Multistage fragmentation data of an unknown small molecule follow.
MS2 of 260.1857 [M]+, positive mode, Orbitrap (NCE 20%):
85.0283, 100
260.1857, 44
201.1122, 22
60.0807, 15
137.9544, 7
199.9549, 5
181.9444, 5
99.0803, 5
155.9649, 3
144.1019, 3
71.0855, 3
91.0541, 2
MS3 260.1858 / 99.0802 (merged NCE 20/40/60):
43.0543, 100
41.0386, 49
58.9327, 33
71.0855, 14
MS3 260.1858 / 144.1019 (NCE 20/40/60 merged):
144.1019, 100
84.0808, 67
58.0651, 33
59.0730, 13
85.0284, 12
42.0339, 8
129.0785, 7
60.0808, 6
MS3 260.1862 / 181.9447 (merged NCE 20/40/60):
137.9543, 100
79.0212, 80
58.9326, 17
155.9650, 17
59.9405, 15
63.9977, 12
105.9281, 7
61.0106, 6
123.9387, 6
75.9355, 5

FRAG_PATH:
C13H26NO4+, minus C7H15NO3 gives C6H11O+
C13H26NO4+, minus C6H12O2 gives C7H14NO2+
formula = C13H26NO4+
class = Lipids and lipid-like molecules > Fatty Acyls > Fatty acid esters
name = (R)-3-CARBOXY-2-(HEXANOYLOXY)-N,N,N-TRIMETHYLPROPAN-1-AMINIUM
smiles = CCCCCC(=O)OC(CC(=O)O)C[N+](C)(C)C
reported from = Homo sapiens
